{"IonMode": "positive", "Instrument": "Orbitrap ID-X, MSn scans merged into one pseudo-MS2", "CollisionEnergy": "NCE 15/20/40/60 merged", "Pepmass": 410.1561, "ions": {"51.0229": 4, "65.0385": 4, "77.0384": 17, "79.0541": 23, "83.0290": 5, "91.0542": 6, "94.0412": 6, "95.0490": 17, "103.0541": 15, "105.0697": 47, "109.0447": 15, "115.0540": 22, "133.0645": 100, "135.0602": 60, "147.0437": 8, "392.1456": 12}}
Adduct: [M+H]+
Formula: C24H21F2NO3
Smiles: O=C1C(CCC(O)c2ccc(F)cc2)C(c2ccc(O)cc2)N1c1ccc(F)cc1
Name: Ezetimibe
